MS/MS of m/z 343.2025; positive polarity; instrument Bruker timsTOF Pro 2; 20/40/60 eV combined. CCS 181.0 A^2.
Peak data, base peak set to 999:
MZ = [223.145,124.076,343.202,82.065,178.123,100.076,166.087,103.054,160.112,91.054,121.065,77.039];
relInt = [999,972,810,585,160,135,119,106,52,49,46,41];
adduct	[M+H]+
neutral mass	342.1943
precursor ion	C20H27N2O3+
fragments	223.145 C12H19N2O2+; 124.076 C7H10NO+; 82.065 C5H8N+
diagnostic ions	100.076 = methylene-morpholinium, 91.054 = benzyl/tropylium, 77.039 = phenyl
formula	C20H26N2O3
rdbe	9
groups	amide; benzene ring; morpholine
smiles	Cc1noc(C)c1C(C)CC(=O)N1CC(C)OCC1c1ccccc1
